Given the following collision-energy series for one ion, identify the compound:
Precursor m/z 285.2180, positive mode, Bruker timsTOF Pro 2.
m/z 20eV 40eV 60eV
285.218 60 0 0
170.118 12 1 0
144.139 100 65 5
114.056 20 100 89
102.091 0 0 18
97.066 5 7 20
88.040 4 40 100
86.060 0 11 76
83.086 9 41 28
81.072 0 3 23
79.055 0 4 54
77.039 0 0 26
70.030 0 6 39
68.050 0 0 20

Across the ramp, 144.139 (C8H18NO+) is the base peak at the low end and 88.040 (C3H6NO2+) at the high end.
1. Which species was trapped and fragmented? [M+H]+
2. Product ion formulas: 170.118 C9H16NO2+; 144.139 C8H18NO+; 114.056 C5H8NO2+; 102.091 C5H12NO+; 97.066 C6H9O+; 88.040 C3H6NO2+; 86.060 C4H8NO+; 83.086 C6H11+
3. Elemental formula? C15H28N2O3
4. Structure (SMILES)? C1CCC(CCNC(=O)N2CCOCC2CC(C)C)O1
5. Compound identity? 3-(2-methylpropyl)-N-[2-(oxolan-2-yl)ethyl]morpholine-4-carboxamide
